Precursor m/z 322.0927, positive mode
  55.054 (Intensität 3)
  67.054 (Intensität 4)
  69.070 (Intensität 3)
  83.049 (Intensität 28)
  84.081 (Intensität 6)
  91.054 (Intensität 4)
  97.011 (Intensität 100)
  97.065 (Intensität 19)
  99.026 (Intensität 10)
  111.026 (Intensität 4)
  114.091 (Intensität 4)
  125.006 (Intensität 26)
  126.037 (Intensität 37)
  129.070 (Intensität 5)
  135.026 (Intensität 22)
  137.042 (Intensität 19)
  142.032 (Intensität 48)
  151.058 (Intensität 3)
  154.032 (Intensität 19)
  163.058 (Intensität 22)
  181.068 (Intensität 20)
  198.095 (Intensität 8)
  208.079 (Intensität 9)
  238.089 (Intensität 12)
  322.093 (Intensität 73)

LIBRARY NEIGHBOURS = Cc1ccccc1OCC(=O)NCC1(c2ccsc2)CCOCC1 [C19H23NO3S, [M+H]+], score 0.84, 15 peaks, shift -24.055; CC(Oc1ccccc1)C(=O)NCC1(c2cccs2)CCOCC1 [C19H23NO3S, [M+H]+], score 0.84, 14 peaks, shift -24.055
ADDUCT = [M+H]+
NEUTRAL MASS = 321.0857
FORMULA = C16H19NO2S2
FRAGMENTS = 181.068 C10H13OS+; 163.058 C10H11S+; 142.032 C6H8NOS+; 135.026 C8H7S+; 126.037 C6H8NS+; 125.006 C6H5OS+; 97.011 C5H5S+; 83.049 C5H7O+
SMILES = O=C(Cc1cccs1)NCC1(c2cccs2)CCOCC1
INSTRUMENT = Orbitrap ID-X
COLLISION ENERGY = merged NCE 20/30/60
